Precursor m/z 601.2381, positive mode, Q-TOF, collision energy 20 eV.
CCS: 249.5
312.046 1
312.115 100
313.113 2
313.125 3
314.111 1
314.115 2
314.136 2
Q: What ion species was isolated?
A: [2M+Na]+
Q: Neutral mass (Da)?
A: 289.1249
Q: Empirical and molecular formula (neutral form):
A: C15H19N3OS
Q: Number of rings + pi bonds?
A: 8
